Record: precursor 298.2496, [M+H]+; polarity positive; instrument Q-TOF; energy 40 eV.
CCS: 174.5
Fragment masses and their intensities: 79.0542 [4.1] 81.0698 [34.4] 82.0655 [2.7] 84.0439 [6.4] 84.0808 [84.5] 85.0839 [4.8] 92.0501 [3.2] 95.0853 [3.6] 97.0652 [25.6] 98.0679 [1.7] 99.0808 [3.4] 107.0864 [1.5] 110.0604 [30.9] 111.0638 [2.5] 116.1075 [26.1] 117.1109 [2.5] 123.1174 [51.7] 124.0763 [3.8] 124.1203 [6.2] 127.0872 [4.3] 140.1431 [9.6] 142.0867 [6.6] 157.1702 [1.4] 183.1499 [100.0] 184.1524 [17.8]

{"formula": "C16H31N3O2", "rdbe": "3", "smiles": "CC1(C)CC(NC(=O)NCCC2CCCO2)CC(C)(C)N1", "name": "3-[2-(oxolan-2-yl)ethyl]-1-(2,2,6,6-tetramethylpiperidin-4-yl)urea"}
